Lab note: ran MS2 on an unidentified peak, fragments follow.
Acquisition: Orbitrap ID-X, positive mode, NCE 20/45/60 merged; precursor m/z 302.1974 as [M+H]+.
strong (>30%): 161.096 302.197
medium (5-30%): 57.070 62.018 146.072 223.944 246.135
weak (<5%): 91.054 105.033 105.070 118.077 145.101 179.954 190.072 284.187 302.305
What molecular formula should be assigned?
C16H23N5O
Assigned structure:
c1cc(C(=O)Nc2nnn(CCCC)n2)ccc1C(C)(C)C
